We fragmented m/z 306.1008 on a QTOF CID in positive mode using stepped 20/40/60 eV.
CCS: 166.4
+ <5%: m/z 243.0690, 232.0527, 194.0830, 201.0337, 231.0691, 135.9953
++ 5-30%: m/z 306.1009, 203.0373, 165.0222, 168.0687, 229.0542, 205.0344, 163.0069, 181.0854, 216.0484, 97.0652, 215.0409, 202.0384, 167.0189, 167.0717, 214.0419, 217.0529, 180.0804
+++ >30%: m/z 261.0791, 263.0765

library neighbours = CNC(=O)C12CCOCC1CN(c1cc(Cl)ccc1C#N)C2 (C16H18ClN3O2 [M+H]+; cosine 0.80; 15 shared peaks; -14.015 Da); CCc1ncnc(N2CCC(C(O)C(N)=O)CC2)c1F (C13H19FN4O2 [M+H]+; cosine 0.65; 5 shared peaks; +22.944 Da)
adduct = [M+H]+
formula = C15H16ClN3O2
smiles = N#Cc1ccc(Cl)cc1N1CC2COCCC2(C(N)=O)C1
